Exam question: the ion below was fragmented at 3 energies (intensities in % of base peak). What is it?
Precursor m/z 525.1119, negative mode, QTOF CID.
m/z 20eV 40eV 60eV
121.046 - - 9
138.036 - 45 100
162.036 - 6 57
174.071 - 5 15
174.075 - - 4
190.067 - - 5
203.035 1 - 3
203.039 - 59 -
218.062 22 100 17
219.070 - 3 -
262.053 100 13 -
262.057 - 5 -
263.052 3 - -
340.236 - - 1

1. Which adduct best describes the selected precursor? [2M-H]-
2. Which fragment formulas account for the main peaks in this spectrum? 218.062 C12H9FNO2-, 174.071 C11H9FN-, 138.036 C7H5FNO-
3. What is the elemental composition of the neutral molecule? C13H10FNO4
4. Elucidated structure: O=C(NCc1ccc(C(=O)O)o1)c1ccc(F)cc1
